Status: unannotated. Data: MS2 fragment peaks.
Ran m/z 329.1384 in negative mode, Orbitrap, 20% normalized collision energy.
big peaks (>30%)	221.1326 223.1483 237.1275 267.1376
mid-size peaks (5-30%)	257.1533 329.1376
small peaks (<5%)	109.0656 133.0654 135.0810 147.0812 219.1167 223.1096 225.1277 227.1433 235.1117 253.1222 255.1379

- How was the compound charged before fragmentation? [M-H]-
- Anyone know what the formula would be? C19H22O5
- Based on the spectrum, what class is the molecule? Prenol lipids / Terpene lactones
- Give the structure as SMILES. C=C1CC23CC1CCC2C1=CC2OC(=O)C(C)(C2O)C1C3C(=O)O
- Name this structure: 13-Deoxy-Isogibberellic acid
- It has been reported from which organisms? Spinacia oleracea
